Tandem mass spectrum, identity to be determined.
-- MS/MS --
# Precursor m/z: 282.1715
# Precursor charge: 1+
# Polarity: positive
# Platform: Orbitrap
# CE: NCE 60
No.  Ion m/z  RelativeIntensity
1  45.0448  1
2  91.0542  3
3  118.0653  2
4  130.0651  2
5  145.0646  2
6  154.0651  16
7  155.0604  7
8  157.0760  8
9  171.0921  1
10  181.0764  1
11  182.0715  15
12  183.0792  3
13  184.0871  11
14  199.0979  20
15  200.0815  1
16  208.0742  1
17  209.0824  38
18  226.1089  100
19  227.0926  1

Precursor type [M+H]+; M(neutral) = 282.1715 - 1.0073 = 281.1642 Da.
The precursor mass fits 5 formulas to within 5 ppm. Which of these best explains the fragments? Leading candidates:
C16H19N5 +0.6 ppm, 98%
C12H24FNO5 +1.3 ppm, 68%
C13H28FNS2 -1.8 ppm, 0%
C8H23N7O2S +3.0 ppm, 1%
C13H20FN5O -3.4 ppm, 4%
In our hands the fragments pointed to C16H19N5: +0.6 ppm, RDBE 10.
Identify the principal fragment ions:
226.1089 C12H12N5+, loss of butene (C4H8)
209.0824 C12H9N4+, loss of C4H11N
In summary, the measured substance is Cc1ccc(-c2nn(C(C)(C)C)c3ncnc(N)c23)cc1, of composition C16H19N5.
To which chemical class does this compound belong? Azoles / Pyrazoles
